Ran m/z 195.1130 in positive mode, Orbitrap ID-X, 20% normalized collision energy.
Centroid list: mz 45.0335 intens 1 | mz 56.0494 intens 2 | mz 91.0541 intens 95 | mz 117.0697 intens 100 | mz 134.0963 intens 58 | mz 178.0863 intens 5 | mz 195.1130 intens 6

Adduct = [M+H]+
Formula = C10H14N2O2
Groups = primary amine, carbamate, benzene ring
Smiles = NC(=O)OCC(N)Cc1ccccc1
Name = Solriamfetol
